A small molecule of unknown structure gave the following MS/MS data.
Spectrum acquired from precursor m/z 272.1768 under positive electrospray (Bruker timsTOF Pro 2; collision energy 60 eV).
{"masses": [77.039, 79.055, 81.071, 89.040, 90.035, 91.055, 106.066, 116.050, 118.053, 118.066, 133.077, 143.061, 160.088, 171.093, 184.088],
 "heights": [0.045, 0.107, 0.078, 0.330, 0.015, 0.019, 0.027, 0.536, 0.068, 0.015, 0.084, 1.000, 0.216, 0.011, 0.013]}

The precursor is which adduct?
[M+H]+
What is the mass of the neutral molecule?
271.1685
Which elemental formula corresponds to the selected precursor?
C16H22N3O+
Main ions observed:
160.088 C9H10N3+; 143.061 C9H7N2+; 81.071 C6H9+; 79.055 C6H7+; 77.039 C6H5+
Fragment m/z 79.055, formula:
C6H7+
Which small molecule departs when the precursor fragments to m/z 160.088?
C7H12O
Substructure-indicative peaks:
77.039 = phenyl
Q: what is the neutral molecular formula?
C16H21N3O
Sum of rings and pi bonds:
8
What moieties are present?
methoxy; aniline nitrogen; benzene ring; pyrimidine
Predicted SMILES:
COC1CCC(Nc2ncnc3ccc(C)cc23)CC1
So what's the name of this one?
N-(4-methoxycyclohexyl)-6-methylquinazolin-4-amine
